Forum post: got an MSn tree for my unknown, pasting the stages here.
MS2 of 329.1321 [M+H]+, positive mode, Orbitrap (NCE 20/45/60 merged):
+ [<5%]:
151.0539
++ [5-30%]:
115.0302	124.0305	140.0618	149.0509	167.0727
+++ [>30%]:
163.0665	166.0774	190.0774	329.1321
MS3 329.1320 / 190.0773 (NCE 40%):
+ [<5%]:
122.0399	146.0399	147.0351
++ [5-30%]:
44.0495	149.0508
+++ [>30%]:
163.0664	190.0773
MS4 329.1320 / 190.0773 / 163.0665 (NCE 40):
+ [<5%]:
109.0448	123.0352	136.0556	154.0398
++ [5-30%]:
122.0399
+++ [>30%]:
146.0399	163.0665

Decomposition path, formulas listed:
C16H15F2N6+, minus C6H6FN3 gives C10H9FN3+, minus CHN gives C9H8FN2+
formula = C16H14F2N6
smiles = Fc1cnc(N2CCN(c3ncnc4ccc(F)cc34)CC2)nc1
